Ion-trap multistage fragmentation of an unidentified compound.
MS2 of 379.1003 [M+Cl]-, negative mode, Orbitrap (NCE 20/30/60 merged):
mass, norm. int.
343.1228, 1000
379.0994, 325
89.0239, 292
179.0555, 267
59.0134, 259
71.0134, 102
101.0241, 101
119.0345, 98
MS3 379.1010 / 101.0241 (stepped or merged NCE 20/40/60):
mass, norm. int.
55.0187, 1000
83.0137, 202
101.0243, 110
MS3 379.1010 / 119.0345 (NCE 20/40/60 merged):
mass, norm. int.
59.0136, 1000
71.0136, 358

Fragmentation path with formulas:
C12H24ClO11-, minus C8H19ClO8 gives C4H5O3-
C12H24ClO11-, minus C8H17ClO7 gives C4H7O4-
Q: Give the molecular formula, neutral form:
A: C12H24O11
Q: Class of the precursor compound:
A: Fatty acyl glycosides
Q: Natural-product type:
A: Carbohydrates > Saccharides
Q: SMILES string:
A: OCC(O)C(O)C(OC1OC(CO)C(O)C(O)C1O)C(O)CO
